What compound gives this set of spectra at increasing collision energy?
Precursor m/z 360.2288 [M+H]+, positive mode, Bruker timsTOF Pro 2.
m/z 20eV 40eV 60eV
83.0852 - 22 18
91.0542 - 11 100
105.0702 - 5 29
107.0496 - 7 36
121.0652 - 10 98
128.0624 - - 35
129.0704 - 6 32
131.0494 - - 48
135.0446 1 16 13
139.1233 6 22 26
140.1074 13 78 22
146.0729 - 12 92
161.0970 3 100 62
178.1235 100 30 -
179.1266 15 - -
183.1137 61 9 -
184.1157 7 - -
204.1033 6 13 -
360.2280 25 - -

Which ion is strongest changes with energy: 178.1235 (C11H16NO+) at the low end, 91.0542 (C7H7+) at the high end.
1. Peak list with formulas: 204.1033 C12H14NO2+, 183.1137 C9H15N2O2+, 178.1235 C11H16NO+, 161.0970 C11H13O+, 140.1074 C8H14NO+, 139.1233 C8H15N2+, 135.0446 C8H7O2+, 131.0494 C9H7O+
2. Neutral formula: C20H29N3O3
3. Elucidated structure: CNC(=O)C1CCC(NC(=O)N2CCC(c3ccc(OC)cc3)C2)CC1
